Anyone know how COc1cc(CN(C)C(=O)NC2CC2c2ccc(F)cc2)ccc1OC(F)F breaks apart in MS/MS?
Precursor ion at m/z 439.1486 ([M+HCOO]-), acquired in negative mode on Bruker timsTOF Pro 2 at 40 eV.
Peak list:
109.0458 103 C7H6F-
148.0565 261 C9H7FN-
166.0868 95 C9H12NO2-
173.0413 375
176.0518 999 C10H7FNO-
201.0625 90
227.0397 108
361.0922 101
CCS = 203.9
